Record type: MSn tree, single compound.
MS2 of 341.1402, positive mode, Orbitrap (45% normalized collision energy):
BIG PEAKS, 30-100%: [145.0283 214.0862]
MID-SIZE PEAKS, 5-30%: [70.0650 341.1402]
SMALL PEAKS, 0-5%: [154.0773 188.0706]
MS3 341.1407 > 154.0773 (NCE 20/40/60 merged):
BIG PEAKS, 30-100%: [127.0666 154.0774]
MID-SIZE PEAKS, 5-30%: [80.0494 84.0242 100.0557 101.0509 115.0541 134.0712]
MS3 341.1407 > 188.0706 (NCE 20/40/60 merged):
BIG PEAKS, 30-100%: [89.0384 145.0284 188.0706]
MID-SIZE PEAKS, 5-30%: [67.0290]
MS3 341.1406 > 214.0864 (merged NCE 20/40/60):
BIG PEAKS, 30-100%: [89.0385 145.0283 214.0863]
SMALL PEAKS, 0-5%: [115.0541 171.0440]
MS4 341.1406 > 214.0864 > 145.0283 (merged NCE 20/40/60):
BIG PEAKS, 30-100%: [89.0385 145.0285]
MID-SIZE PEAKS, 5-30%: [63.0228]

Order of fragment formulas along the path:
C18H18FN4O2+ -(C11H9NO2)-> C7H9FN3+
C18H18FN4O2+ -(C7H8FN3)-> C11H10NO2+
C18H18FN4O2+ -(C5H6FN3)-> C13H12NO2+ -(C4H7N)-> C9H5O2+
ADDUCT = [M+H]+
FORMULA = C18H17FN4O2
SMILES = Cc1ncnc(N2CCN(C(=O)c3cc4ccccc4o3)CC2)c1F
